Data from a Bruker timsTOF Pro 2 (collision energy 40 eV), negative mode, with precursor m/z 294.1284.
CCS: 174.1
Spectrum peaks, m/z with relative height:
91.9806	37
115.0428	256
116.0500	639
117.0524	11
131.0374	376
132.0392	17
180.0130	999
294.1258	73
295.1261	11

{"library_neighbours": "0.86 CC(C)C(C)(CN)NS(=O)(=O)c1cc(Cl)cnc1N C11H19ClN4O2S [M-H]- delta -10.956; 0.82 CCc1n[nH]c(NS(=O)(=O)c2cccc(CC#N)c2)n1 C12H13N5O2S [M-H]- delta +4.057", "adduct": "[M-H]-", "formula": "C14H21N3O2S", "fragments": "180.0130 C8H6NO2S-; 116.0500 C8H6N-; 115.0428 C8H5N-; 91.9806 CH2NO2S-", "smiles": "CCC(N)(CC)CNS(=O)(=O)c1ccc(CC#N)cc1"}
